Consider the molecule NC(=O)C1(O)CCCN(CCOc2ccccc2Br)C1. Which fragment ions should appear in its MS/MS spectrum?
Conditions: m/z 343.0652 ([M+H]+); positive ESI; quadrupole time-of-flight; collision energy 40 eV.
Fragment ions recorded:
<mz_array>82.066 99.069 110.097 120.057 126.080 126.092 228.003 298.045</mz_array>
<intensity_array>22 17 42 21 40 99 22 100</intensity_array>
